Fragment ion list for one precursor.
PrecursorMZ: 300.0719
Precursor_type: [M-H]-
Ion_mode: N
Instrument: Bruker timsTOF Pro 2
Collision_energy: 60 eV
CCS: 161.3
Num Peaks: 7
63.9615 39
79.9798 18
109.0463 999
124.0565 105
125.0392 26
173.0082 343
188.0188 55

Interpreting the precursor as [M-H]- gives M = 300.0719 + 1.0073, i.e. 301.0792 Da.
43 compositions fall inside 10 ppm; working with C13H16FNO4S (+2.6 ppm; RDBE 6).
Proposed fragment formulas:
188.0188 C7H7FNO2S-, loss of C6H8O2
173.0082 C7H6FO2S-, loss of C6H9NO2
109.0463 C7H6F-, loss of C6H9NO4S
63.9615 O2S-, loss of C13H15FNO2
Output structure Cc1cc(S(=O)(=O)N2CCC(C)(C(=O)O)C2)ccc1F, formula C13H16FNO4S.
